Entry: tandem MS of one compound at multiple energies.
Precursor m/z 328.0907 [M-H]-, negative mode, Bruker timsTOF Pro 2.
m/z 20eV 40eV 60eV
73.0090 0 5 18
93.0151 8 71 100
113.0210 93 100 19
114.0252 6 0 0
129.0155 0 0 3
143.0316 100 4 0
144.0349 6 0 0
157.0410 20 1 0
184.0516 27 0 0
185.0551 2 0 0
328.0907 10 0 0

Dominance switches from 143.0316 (C7H5F2O-) to 93.0151 (C6H2F-) across the collision energy range.
What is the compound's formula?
C17H13F2N3O2
Proposed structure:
COc1c(F)ccc(F)c1C(=O)Nc1cnn(-c2ccccc2)c1
